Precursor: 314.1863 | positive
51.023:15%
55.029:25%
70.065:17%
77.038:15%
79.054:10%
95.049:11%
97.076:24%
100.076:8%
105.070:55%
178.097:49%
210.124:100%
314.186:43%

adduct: [M+H]+
candidate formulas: C18H23N3O2 (0.0 ppm), C10H27N5O4S (+2.1 ppm), C15H24FN3O3 (-3.7 ppm), C13H23F4N3O (+4.1 ppm); 13 CHNOPSFCl formulas within 5 ppm
formula: C18H23N3O2
precursor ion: C18H24N3O2+
rdbe: 9
smiles: COCc1cc(=O)n(Cc2ccccc2C)c(N2CCCC2)n1
instrument: Orbitrap ID-X, MSn scans merged into one pseudo-MS2
collision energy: NCE 20/30/40/60 merged
